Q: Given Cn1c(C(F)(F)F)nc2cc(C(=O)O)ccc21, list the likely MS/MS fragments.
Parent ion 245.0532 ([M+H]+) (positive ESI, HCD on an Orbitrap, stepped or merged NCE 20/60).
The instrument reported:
strong (>30%): 245.0530
medium (5-30%): 225.0471 181.0572 159.0552 199.0477 132.0681
weak (<5%): 131.0602 179.0415 166.0337 130.0525 193.0208
